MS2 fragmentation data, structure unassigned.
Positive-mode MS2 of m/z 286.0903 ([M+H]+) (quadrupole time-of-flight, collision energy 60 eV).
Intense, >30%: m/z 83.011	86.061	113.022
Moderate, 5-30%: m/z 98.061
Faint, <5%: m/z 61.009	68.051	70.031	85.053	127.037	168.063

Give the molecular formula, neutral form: C10H14F3NO5. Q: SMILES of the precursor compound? O=C(O)CC1COCCN1C(=O)COCC(F)(F)F. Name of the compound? 2-{4-[2-(2,2,2-trifluoroethoxy)acetyl]morpholin-3-yl}acetic acid.
